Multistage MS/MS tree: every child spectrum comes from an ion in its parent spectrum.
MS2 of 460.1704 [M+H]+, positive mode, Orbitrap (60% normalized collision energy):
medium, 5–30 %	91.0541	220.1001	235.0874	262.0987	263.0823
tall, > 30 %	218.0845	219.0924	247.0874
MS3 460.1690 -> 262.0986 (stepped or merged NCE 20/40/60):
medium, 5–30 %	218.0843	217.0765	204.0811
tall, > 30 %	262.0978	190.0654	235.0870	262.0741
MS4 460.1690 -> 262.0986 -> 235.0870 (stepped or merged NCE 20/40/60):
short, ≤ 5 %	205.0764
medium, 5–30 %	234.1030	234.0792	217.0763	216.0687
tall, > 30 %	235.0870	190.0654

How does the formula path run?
C26H26N3O3S+ -(C10H14O2S)-> C16H12N3O+ -(CHN)-> C15H11N2O+
{"formula": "C26H25N3O3S", "class": "Phenylquinolines", "smiles": "CCC(NC(=O)c1c(NS(C)(=O)=O)c(-c2ccccc2)nc2ccccc12)c1ccccc1", "name": "Pavinetant"}
